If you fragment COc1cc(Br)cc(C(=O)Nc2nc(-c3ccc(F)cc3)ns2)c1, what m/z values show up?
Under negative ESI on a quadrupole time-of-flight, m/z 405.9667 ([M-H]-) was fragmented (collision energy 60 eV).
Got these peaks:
**+++ over 30%** 169.9372,237.9388
**++ 5 to 30%** 78.9183 [Br-],252.9617
**+ up to 5%** 194.9315,194.9342
